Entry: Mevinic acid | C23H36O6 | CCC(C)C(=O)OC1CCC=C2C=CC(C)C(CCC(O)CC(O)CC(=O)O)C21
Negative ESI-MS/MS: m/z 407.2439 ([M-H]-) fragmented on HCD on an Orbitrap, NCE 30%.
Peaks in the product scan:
'59.0134','1000'[C2H3O2-] '101.0604','968'[C5H9O2-] '85.0291','332'[C4H5O2-] '305.1742','320'[C18H25O4-] '407.2422','57'[C23H35O6-] '41.0029','25'[C2HO-] '43.0185','25'[C2H3O-].
